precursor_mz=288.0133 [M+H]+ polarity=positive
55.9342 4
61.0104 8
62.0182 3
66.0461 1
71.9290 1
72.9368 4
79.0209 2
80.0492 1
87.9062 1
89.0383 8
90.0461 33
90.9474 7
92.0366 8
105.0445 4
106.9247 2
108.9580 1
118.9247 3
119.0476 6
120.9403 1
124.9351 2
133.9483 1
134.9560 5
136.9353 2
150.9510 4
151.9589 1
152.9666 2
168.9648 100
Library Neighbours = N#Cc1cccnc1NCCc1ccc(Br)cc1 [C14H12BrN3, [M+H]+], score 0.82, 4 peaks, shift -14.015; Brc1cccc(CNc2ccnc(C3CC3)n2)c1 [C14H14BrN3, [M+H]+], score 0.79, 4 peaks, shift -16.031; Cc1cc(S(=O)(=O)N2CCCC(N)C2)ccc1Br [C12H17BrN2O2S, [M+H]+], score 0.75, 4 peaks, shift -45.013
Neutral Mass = 287.0058
Formula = C13H10BrN3
Smiles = N#Cc1ccc(NCc2cccc(Br)c2)cn1
Instrument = Orbitrap ID-X
Collision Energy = 60% (normalized)
